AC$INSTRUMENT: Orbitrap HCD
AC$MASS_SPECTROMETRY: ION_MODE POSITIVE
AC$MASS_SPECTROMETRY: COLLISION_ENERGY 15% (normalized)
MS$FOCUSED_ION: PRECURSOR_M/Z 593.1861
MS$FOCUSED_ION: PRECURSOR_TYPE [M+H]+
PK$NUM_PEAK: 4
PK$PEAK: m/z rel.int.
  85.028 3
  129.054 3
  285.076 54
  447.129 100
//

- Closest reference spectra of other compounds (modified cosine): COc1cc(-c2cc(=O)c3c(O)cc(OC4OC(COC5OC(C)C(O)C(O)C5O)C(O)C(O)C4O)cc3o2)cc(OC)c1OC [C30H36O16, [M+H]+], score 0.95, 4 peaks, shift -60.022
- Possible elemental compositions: C28H32O14 (-0.6 ppm), C24H34ClF5N2O5S (-1.5 ppm), C31H30F2N4O2S2 (+1.7 ppm); 420 CHNOPSFCl formulas within 5 ppm
- Candidate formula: C28H32O14
- Elemental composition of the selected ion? C28H33O14+
- Losses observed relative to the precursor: C6H10O4 (an anhydro-deoxyhexose) to 447.129
- Class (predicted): Isoflavonoid O-glycosides
- What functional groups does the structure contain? phenol; alcohol; methoxy; glycoside; benzene ring
- Can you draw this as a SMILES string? OC1C(Oc2cc(O)c3c(=O)c(-c4ccc(OC)cc4)coc3c2)OC(COC2OC(C)C(O)C(O)C2O)C(O)C1O
